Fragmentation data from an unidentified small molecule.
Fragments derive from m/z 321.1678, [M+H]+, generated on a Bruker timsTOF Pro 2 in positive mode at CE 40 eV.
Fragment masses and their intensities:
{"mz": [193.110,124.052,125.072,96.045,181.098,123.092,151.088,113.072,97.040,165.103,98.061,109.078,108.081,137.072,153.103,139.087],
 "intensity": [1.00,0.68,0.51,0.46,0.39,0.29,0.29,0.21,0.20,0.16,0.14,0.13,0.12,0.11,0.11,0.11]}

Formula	C14H20N6O3
Groups	amide; pyrazole
Name	N-[(3S,4S)-4-[(1-ethyl-1H-pyrazol-4-yl)oxy]oxolan-3-yl]-1,5-dimethyl-1H-1,2,3-triazole-4-carboxamide
Smiles	CCn1cc(OC2COCC2NC(=O)c2nnn(C)c2C)cn1
